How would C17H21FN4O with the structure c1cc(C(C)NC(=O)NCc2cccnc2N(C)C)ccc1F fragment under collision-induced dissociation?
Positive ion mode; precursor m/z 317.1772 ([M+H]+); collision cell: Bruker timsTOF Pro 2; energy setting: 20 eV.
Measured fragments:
large, over 30%:
135.0923 / 178.0981 / 123.0920
medium, 5 to 30%:
317.1780
small, up to 5%:
92.0499
